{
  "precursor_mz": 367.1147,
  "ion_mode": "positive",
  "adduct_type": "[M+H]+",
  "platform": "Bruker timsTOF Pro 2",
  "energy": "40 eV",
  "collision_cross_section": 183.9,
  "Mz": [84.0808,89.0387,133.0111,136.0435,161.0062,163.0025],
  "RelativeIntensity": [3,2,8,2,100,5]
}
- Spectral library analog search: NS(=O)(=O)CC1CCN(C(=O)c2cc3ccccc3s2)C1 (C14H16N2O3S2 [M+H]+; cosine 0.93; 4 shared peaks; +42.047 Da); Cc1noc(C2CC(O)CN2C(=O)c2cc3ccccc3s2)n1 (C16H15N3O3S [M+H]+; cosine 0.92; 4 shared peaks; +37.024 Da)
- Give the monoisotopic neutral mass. 366.1072
- Identify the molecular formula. C17H22N2O3S2
- Diagnostic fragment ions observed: 84.0808 = tetrahydropyridinium (piperidine type)
- What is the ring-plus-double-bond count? 8
- Top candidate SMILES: CCCS(=O)(=O)N1CCC(NC(=O)c2cc3ccccc3s2)CC1
